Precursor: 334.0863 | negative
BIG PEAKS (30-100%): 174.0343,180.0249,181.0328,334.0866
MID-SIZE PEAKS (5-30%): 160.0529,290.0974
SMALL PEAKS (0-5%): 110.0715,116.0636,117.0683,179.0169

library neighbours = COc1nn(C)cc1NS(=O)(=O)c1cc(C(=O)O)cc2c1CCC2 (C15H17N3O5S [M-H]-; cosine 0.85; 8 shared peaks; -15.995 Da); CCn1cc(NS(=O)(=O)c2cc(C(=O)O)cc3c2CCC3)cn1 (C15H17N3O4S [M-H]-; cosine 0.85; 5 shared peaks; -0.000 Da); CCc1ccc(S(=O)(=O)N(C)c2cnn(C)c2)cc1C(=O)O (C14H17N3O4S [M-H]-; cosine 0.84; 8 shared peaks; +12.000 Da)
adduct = [M-H]-
formula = C15H17N3O4S
fragments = 290.0974 C14H16N3O2S-; 181.0328 C9H9O2S-; 174.0343 C5H8N3O2S-
groups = carboxylic acid; sulfonamide; benzene ring; pyrazole
smiles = CN(c1cnn(C)c1)S(=O)(=O)c1cc(C(=O)O)cc2c1CCC2
instrument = Bruker timsTOF Pro 2
collision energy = 20 eV
ccs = 243.5
